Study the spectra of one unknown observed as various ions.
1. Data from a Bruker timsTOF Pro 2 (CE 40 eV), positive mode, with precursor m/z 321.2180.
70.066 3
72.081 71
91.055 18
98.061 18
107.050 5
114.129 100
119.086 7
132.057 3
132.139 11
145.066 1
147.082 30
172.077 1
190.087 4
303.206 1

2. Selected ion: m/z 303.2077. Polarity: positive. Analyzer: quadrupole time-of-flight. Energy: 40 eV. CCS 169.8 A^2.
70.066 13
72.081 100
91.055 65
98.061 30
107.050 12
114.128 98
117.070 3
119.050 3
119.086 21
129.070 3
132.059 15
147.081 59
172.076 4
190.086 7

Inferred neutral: 320.2107 from 321.2180 as [M+H]+; 320.2110 from 303.2077 as [M+H-H2O]+
Anyone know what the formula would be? C18H28N2O3. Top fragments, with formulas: from the [M+H]+ precursor, 147.082 C10H11O+, 114.129 C7H16N+, 98.061 C5H8NO+, 91.055 C7H7+, 72.081 C4H10N+. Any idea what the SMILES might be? CC(C)N(CC(C)(C)O)C(=O)NCC1CCOc2ccccc21.
